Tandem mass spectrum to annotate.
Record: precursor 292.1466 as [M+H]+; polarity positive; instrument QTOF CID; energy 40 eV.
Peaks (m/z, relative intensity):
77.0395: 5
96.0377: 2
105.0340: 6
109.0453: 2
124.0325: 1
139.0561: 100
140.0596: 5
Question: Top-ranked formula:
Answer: C15H18FN3O2
Question: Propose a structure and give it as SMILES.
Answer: c1c(CN2CCC(c3nc(C)no3)C2)ccc(OC)c1F
